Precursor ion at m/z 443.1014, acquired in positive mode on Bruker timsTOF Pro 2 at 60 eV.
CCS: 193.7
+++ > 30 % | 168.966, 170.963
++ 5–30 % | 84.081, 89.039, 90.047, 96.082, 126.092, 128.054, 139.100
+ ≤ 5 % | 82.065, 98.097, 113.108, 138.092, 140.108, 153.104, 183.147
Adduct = [M+H]+
Neutral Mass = 442.0926
Precursor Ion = C19H28BrN2O3S+
Fragments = 168.966 C7H6Br+; 139.100 C8H13NO+; 128.054 C6H10NS+; 126.092 C7H12NO+; 96.082 C6H10N+; 90.047 C7H6+; 89.039 C7H5+; 84.081 C5H10N+
Diagnostic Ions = 84.081 = tetrahydropyridinium (piperidine type)
Formula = C19H27BrN2O3S
Rdbe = 7
Groups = amide; benzene ring; piperidine; aryl bromide
Smiles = CC(C)C(=O)NCC1CCCN(C(=O)CS(=O)Cc2ccc(Br)cc2)C1
